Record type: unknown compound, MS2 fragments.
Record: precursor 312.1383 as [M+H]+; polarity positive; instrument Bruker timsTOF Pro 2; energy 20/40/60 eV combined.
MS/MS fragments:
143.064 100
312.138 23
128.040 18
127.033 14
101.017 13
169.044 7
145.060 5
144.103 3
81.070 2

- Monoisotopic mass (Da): 311.1304
- Molecular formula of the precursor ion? C14H22N3O3S+
- For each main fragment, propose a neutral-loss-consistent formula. 143.064 C6H11N2S+; 128.040 C5H8N2S+; 127.033 C5H7N2S+
- What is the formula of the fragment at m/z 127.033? C5H7N2S+
- Anyone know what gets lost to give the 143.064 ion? C8H11NO3
- Which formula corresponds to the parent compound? C14H21N3O3S
- RDBE: 6
- Functional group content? carboxylic acid; urea; thiazole
- Report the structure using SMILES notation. CC(C)c1cnc(NC(=O)NC2CCC(C(=O)O)CC2)s1
